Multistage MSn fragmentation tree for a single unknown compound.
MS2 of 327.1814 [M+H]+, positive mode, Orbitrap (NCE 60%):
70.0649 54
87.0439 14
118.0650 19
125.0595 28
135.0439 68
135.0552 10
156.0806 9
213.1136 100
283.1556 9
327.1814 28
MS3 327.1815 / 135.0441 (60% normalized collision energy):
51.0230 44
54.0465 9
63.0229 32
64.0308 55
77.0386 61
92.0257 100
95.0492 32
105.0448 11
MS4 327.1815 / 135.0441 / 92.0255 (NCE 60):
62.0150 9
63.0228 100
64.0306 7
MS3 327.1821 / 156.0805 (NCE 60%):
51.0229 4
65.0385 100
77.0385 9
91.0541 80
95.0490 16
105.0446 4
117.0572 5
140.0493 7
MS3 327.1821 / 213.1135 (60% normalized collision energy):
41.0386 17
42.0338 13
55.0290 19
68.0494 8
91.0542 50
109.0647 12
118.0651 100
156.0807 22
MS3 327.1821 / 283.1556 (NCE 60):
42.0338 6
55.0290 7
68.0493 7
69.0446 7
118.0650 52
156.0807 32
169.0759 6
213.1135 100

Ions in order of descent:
C18H23N4O2+, minus C6H10O2 gives C12H13N4+
C18H23N4O2+, minus C2H4O gives C16H19N4O+
Neutral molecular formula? C18H22N4O2. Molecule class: Organoheterocyclic compounds / Azaspirodecane derivatives. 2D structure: Cc1cccc(-c2nnc(C)c(N3CCC4(CC3)OCCO4)n2)c1.
